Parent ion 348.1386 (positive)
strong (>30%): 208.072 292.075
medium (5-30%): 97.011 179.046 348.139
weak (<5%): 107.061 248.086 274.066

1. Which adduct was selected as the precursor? [M+H]+
2. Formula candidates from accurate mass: C25H17NO (+0.9 ppm), C12H16F3N7O2 (-1.2 ppm), C14H28ClF2NS2 (-1.9 ppm), C17H21N3O3S (+2.8 ppm), C10H24ClFN5O3P (+6.9 ppm); 72 CHNOPSFCl formulas within 10 ppm
3. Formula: C17H21N3O3S
4. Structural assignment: CC(C)(C)n1cc(C2C(C(=O)O)CC(=O)N2Cc2ccsc2)cn1
5. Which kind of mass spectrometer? Bruker timsTOF Pro 2
6. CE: 20 eV
